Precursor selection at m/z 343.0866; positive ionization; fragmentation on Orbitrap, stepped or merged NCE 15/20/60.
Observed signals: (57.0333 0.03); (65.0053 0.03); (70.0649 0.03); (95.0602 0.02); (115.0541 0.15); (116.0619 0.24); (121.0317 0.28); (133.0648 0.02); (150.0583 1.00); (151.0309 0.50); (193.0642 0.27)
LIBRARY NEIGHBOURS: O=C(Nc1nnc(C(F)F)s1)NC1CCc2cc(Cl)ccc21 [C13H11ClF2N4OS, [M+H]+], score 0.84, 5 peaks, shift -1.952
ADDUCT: [M+H]+
FORMULA: C15H19ClN2O3S
FRAGMENTS: 151.0309 C9H8Cl+; 150.0583 C5H12NO2S+; 121.0317 C4H9O2S+
SMILES: O=C(NC1CCc2c(Cl)cccc21)N1CCCS(=O)(=O)CC1
